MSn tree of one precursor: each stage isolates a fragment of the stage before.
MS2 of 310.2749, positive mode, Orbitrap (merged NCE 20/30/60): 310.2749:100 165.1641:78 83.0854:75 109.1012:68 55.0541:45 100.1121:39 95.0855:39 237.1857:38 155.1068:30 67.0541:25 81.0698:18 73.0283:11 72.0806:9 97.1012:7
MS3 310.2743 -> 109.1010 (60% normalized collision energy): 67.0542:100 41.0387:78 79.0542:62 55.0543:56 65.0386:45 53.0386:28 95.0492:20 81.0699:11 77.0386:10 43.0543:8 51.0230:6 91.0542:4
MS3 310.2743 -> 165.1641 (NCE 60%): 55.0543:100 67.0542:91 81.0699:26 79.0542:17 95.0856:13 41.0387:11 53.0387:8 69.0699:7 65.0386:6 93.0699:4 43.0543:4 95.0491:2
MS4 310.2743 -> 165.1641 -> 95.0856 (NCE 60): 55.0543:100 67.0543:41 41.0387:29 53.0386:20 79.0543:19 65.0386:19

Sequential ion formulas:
C19H36NO2+ -(C11H23NO2)-> C8H13+
C19H36NO2+ -(C7H15NO2)-> C12H21+ -(C5H10)-> C7H11+
adduct: [M+H]+
formula: C19H35NO2
class: Organic acids and derivatives > Carboxylic acids and derivatives > Carboxylic acid derivatives
name: dicyclomine
smiles: CCN(CC)CCOC(=O)C1(C2CCCCC2)CCCCC1
